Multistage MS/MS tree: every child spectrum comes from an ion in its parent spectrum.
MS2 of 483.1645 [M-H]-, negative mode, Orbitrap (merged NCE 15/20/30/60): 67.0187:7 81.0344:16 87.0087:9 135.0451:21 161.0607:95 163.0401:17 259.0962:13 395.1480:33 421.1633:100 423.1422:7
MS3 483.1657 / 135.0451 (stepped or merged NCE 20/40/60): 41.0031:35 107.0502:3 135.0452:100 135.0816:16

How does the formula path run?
C26H27O9-, minus C18H20O7 gives C8H7O2-
Formula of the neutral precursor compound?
C26H28O9
Molecule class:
Steroid lactones
Candidate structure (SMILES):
CC1(C)OC2CC(=O)OCC23C1=C(O)C(=O)C1(C)C3CCC2(C)C(c3ccoc3)OC(=O)C3OC321
Name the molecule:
Limonin diosphenol
Known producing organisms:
Tetradium ruticarpum, Dictamnus dasycarpus, Tetradium glabrifolium, Dictamnus albus
